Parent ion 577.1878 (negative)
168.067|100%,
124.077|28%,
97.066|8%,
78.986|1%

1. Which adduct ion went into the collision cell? [2M-H]-
2. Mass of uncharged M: 289.0984
3. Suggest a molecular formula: C12H19NO5S
4. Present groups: carboxylic acid; amide; sulfone
5. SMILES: OC(=O)C1CC1C(=O)N(C(C)CS(C)(=O)=O)C1CC1
6. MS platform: Bruker timsTOF Pro 2
7. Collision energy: 60 eV
8. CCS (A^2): 227.1
